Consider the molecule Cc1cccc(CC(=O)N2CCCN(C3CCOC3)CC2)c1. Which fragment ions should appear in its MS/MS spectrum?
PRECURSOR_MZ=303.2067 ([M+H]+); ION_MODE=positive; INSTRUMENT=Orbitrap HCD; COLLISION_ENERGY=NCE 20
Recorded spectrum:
303.2067 [100] C18H27N2O2+
190.1226 [25] C12H16NO+
171.1492 [20] C9H19N2O+
260.1645 [5] C16H22NO2+
114.0913 [3] C6H12NO+
